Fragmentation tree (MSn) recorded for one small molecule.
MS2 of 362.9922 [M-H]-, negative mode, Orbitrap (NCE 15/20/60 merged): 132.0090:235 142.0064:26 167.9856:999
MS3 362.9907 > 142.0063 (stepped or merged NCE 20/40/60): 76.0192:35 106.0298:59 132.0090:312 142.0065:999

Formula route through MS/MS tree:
C14H8Cl2F3N2O2- -(C8H3ClF3NO)-> C6H5ClNO-
- Elemental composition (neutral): C14H9Cl2F3N2O2
- Structure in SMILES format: O=C(Nc1cc(Cl)ccc1O)Nc1cc(C(F)(F)F)ccc1Cl
